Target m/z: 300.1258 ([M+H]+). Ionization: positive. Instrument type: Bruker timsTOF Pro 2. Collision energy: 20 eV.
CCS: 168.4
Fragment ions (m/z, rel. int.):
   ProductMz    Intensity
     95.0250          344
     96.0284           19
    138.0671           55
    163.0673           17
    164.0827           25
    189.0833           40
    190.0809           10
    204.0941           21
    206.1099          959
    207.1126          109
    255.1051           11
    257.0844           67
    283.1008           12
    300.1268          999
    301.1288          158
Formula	C15H14FN5O
Smiles	N#Cc1c(F)cccc1N1CCN(C(=O)c2cc[nH]n2)CC1
